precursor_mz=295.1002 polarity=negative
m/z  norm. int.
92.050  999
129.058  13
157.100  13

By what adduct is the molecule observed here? [M-H]-. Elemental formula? C16H13FN4O. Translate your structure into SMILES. Cc1cc(C(=O)Nc2ccc(F)nc2)nn1-c1ccccc1. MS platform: Bruker timsTOF Pro 2. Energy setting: 60 eV. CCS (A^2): 176.0.
